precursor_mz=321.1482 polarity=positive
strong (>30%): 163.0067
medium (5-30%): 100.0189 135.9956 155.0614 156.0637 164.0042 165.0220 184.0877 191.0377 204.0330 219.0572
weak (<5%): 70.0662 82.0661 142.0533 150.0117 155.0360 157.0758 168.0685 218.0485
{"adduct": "[M+H]+", "neutral_mass": "320.1404", "candidate_formulas": "C16H21ClN4O (+1.7 ppm), C16H23F3OS (-3.9 ppm), C14H25O6P (+6.4 ppm); 43 CHNOPSFCl formulas within 10 ppm", "formula": "C16H21ClN4O", "rdbe": "8", "smiles": "CN(C)C(=O)CCN1CCN(c2ccc(C#N)cc2Cl)CC1", "instrument": "Bruker timsTOF Pro 2", "collision_energy": "60 eV", "ccs": "182.0"}
